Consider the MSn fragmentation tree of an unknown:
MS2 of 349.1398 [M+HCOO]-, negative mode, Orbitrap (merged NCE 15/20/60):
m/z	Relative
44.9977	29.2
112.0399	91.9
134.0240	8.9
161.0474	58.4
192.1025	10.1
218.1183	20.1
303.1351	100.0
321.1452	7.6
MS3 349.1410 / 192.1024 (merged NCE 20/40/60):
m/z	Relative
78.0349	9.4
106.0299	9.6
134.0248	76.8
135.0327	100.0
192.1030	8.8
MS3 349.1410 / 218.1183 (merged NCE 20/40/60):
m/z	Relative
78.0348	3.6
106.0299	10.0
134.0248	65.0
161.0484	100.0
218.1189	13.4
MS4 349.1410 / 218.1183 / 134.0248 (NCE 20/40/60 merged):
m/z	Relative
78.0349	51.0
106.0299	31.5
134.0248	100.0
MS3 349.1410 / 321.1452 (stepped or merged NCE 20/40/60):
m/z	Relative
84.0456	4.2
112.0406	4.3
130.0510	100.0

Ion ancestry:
C17H21N2O6-, minus C6H7NO4 gives C11H14NO2-
C17H21N2O6-, minus C4H5NO4 gives C13H16NO2-, minus C6H12 gives C7H4NO2-
C17H21N2O6-, minus CO gives C16H21N2O5-
Empirical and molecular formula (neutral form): C16H20N2O4
SMILES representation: CCCCOc1ccc(NC(=O)N2CC3CC2C(=O)O3)cc1
